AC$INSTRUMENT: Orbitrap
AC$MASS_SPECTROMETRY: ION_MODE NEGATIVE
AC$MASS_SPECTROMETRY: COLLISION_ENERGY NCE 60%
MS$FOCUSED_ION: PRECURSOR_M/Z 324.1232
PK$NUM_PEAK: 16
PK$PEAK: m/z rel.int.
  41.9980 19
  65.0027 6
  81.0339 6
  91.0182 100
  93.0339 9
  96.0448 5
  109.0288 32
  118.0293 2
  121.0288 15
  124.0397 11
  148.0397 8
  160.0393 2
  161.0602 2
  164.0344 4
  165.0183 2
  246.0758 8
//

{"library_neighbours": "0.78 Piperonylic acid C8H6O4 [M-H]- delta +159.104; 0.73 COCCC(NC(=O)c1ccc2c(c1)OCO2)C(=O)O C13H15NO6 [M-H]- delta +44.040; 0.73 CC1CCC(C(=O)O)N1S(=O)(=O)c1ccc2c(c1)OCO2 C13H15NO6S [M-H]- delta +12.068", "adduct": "[M-H]-", "neutral_mass": "325.1314", "formula": "C19H19NO4", "fragments": "246.0758 C13H12NO4-, 148.0397 C8H6NO2-, 124.0397 C6H6NO2-, 121.0288 C7H5O2-, 109.0288 C6H5O2-, 93.0339 C6H5O-, 91.0182 C6H3O-, 41.9980 CNO-", "smiles": "O=C(NCC(O)(c1ccccc1)C1CC1)c1ccc2c(c1)OCO2"}
